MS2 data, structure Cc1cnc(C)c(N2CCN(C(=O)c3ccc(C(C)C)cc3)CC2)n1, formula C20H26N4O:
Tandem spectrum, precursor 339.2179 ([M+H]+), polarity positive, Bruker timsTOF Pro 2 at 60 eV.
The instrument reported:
77.0393  6
79.0548  4
91.0550  100
93.0705  3
103.0549  10
104.0626  16
109.0767  12
115.0547  5
117.0710  16
119.0865  31
132.0574  11
136.0872  4
147.0816  80
200.1078  11
216.1392  3
Collision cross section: 182.7
